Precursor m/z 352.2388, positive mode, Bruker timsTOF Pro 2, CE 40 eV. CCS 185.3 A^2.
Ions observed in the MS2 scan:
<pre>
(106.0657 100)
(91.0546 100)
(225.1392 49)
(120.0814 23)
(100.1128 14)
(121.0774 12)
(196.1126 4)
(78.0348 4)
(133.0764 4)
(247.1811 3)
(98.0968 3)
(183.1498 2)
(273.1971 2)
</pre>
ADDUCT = [M+H]+
FORMULA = C22H29N3O
GROUPS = amide; tertiary amine; benzene ring; pyridine
SMILES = CC(c1ccccn1)N(CC(=O)N1CCCCCC1)Cc1ccccc1
